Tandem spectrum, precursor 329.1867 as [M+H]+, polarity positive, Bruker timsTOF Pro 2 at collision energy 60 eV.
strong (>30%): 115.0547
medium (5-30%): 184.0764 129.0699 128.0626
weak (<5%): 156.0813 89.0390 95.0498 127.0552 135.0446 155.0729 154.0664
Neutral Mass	328.1787
Fragments	184.0764 C12H10NO+; 156.0813 C11H10N+
Formula	C19H24N2O3
Rdbe	9
Name	N-[2-hydroxy-2-(oxan-4-yl)ethyl]-1-methyl-5-phenyl-1H-pyrrole-2-carboxamide
Smiles	Cn1c(C(=O)NCC(O)C2CCOCC2)ccc1-c1ccccc1
